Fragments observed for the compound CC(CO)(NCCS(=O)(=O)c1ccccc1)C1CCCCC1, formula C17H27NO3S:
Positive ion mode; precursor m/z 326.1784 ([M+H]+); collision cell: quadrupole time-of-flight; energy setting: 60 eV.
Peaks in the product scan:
{"mz": 186.060, "int": 5} C8H12NO2S+,{"mz": 157.033, "int": 8} C7H9O2S+,{"mz": 141.001, "int": 21} C6H5O2S+,{"mz": 125.006, "int": 4} C6H5OS+,{"mz": 123.117, "int": 4} C9H15+,{"mz": 97.012, "int": 3} C5H5S+,{"mz": 95.087, "int": 4} C7H11+,{"mz": 91.055, "int": 4},{"mz": 81.071, "int": 71} C6H9+,{"mz": 79.056, "int": 34},{"mz": 78.986, "int": 9} CH3O2S+,{"mz": 77.040, "int": 100} C6H5+
